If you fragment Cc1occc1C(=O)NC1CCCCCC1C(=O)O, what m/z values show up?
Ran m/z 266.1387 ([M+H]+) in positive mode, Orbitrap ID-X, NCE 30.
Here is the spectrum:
123.0801:100 109.0281:69 95.0852:22 137.0394:20 248.1279:9 140.1066:7 126.0546:4
